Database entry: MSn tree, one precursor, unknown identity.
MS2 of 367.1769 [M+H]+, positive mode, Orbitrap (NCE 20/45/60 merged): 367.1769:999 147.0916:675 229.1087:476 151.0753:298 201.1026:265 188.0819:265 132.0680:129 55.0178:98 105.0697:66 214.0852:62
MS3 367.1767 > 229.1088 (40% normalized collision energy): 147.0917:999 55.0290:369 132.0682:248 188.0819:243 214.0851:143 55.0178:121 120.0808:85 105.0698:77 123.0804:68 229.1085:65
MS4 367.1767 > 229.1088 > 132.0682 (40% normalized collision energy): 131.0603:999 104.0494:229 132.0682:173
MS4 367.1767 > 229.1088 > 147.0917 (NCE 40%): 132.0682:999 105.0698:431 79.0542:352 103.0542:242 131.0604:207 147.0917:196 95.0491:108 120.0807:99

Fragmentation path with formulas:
C20H23N4O3+ -(C8H10O2)-> C12H13N4O+
Molecular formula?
C20H22N4O3
Write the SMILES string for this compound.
COc1ccc(Cc2n[nH]c(Nc3cc(C)cc(C)c3)nc2=O)cc1OC
